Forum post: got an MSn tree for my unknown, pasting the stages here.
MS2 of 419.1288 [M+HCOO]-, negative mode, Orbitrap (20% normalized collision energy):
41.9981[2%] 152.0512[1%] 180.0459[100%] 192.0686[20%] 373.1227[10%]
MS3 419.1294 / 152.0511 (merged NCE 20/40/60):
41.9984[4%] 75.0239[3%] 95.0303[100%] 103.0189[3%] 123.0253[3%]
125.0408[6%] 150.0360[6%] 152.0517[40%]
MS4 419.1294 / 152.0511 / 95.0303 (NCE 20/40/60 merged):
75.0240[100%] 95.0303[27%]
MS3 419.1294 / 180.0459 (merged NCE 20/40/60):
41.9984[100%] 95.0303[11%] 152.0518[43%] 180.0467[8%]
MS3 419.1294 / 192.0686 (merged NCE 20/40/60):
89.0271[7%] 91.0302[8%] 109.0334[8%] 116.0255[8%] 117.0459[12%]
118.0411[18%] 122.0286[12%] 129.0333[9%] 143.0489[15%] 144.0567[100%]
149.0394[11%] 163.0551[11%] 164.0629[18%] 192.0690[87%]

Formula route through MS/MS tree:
C18H17F2N6O4-, minus C10H10FNO4 gives C8H7FN5-
Question: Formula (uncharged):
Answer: C17H16F2N6O2
Question: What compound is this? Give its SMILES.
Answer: Cc1nnnn1-c1cc(NC(=O)NCC(O)c2ccc(F)cc2)ccc1F
